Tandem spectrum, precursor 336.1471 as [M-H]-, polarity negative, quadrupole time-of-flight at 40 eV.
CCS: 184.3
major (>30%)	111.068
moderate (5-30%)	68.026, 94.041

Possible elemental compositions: C12H25Cl2N7 (-1.4 ppm), C18H19N5O2 (+1.5 ppm), C13H20ClN9 (+4.0 ppm), C15H25F2NO3S (+6.1 ppm); 38 CHNOPSFCl formulas within 10 ppm. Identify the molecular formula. C18H19N5O2. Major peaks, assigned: 111.068 C4H7N4-, 94.041 C4H4N3-, 68.026 C2H2N3-. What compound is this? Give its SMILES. CC(NC(=O)NCc1ccc(Oc2ccccc2)cc1)c1nc[nH]n1.
